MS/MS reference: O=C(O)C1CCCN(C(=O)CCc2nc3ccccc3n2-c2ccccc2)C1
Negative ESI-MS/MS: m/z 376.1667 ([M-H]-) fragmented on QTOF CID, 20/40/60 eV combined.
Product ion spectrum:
128.072 46 C6H10NO2-
130.054 30 C8H6N2-
131.051 10
191.062 3 C13H7N2-
219.093 21 C15H11N2-
221.108 22 C15H13N2-
247.088 22 C16H11N2O-
376.164 100 C22H22N3O3-
CCS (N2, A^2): 202.5
